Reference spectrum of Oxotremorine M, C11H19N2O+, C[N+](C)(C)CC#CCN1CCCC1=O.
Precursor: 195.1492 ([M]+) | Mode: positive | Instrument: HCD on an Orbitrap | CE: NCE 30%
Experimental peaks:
- 30-100%: 136.0757 [C8H10NO+]
- 5-30%: 80.0493 [C5H6N+]	91.0541 [C7H7+]	108.0807 [C7H10N+]
- 0-5%: 93.0572 [C6H7N+]	195.1496 [C11H19N2O+]
